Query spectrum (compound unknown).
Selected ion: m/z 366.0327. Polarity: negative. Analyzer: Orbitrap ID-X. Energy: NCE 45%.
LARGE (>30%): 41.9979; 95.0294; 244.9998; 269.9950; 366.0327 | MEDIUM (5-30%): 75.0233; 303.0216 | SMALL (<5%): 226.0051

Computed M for [M-H]-: 366.0327 + 1.0073 = 367.0400
74 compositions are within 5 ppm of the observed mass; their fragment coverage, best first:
C10H11F2N5O6S +0.5 ppm, 100%
C16H9F4N3OS -0.7 ppm, 100%
C15H12Cl2FN5O -0.9 ppm, 100%
C8H13F4N5O3S2 +1.0 ppm, 100%
C20H11ClFNO3 -3.2 ppm, 100%
Fragment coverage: C20H11ClFNO3 equals C10H11F2N5O6S. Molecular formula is C20H11ClFNO3 (-3.2 ppm, RDBE 15).
My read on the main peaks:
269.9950 C14H5ClNO3-, loss of C6H5F
226.0051 C13H5ClNO-, loss of C7H5FO2
95.0294 C6H4F-, loss of C14H6ClNO3
75.0233 C6H3-, loss of C14H7ClFNO3
41.9979 CNO-, loss of C19H10ClFO2; cyanate
Here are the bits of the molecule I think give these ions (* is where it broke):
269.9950 *C(=O)Nc1ccc2c(=O)c3cccc(Cl)c3oc2c1
95.0294 *c1cccc(F)c1
75.0233 *c1cccc(*)c1
Taken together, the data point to N-(5-chloro-9-oxo-9H-xanthen-3-yl)-3-fluorobenzamide (C20H11ClFNO3; O=C(Nc1ccc2c(=O)c3cccc(Cl)c3oc2c1)c1cccc(F)c1).
